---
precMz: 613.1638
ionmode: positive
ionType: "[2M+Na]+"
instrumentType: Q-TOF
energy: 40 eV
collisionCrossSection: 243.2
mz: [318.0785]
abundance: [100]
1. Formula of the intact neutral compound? C14H17NO4S
